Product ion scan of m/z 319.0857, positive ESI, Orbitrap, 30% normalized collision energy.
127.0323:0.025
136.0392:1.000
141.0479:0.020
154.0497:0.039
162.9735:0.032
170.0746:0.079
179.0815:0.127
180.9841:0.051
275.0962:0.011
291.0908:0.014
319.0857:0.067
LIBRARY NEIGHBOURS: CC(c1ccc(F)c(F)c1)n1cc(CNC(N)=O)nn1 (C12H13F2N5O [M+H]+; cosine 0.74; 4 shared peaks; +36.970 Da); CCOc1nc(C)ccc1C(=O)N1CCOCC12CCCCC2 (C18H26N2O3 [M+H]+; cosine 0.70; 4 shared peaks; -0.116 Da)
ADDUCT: [M+H]+
FORMULA: C14H14N4O3S
SMILES: COc1ncccc1C(=O)N1CCN(c2nccs2)C(=O)C1
